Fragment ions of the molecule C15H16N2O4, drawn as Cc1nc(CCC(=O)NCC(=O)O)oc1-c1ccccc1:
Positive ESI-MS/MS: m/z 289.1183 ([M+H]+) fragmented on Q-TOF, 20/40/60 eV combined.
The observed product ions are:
mz,intensity,formula
77.0389,7,C6H5+
103.0546,91,
115.0550,4,
117.0705,7,
144.0814,2,C10H10N+
172.0766,26,C11H10NO+
214.0873,100,C13H12NO2+
289.1191,33,C15H17N2O4+
Ion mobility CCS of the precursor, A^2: 170.2
